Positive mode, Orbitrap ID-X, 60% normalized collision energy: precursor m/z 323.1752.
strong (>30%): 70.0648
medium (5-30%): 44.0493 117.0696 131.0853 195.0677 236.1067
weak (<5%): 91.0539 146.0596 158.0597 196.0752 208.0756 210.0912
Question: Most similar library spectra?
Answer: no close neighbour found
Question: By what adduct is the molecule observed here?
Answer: [M+H]+
Question: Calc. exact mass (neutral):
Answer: 322.1681
Question: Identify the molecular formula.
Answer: C20H22N2O2
Question: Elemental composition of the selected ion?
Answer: C20H23N2O2+
Question: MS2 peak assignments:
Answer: 236.1067 C16H14NO+, 196.0752 C13H10NO+, 195.0677 C13H9NO+, 146.0596 C9H8NO+, 131.0853 C10H11+, 117.0696 C9H9+, 70.0648 C4H8N+, 44.0493 C2H6N+
Question: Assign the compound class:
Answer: Alkaloids and derivatives / Gelsemium alkaloids
Question: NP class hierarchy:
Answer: Alkaloids; Tryptophan alkaloids
Question: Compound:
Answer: Gelsemine
Question: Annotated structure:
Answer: C=CC12CN(C)C3C4COC(CC41)C1(C(=O)Nc4ccccc41)C32
Question: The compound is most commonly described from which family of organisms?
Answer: Gelsemiaceae
